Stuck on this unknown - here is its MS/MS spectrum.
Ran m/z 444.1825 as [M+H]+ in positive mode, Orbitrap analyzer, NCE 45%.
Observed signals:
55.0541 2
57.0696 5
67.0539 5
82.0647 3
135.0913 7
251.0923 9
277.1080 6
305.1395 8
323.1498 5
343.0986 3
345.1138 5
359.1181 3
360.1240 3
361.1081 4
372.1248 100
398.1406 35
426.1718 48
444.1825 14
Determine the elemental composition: C25H22FN5O2. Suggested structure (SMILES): O=C1Cc2cc(-c3c(-c4ccc(F)cc4)nn4c(N5CCC(O)CC5)nccc34)ccc2N1.
